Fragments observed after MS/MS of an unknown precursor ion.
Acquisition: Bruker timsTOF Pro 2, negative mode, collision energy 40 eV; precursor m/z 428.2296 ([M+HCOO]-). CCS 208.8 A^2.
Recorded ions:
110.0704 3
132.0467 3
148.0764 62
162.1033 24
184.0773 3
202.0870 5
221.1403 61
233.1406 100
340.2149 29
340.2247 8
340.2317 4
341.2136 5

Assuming [M+HCOO]-, subtracting the adduct gives 428.2296 - 44.9982 = 383.2314 Da for the neutral.
Formula: C21H29N5O2, -1.9 ppm, RDBE 10 (one of 34 candidates at 10 ppm).
Assign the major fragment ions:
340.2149 C19H26N5O-, loss of C3H4O3
233.1406 C12H17N4O-, loss of C10H13NO3
221.1403 C11H17N4O-, loss of C11H13NO3
162.1033 C9H12N3-, loss of C13H18N2O4
148.0764 C9H10NO-, loss of C13H20N4O3
Substructure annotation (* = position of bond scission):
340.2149 *N(CCC(=O)NC1CCCn2nc(C(C)C)nc21)Cc1ccccc1
233.1406 *CCC(=O)NC1CCCn2nc(C(C)C)nc21
221.1403 *CC(=O)NC1CCCn2nc(C(C)C)nc21
162.1033 *C1CCCn2nc(C(C)C)nc21
We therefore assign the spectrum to CC(=O)N(CCC(=O)NC1CCCn2nc(C(C)C)nc21)Cc1ccccc1, a compound of formula C21H29N5O2.
